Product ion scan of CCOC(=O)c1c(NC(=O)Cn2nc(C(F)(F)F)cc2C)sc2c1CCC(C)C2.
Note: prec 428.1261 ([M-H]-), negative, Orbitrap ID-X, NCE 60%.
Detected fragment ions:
tall, over 30%: 143.042	149.033	192.048
medium, 5 to 30%: 68.995	119.025	123.036	148.076	150.001	163.048	165.061	176.053	189.027
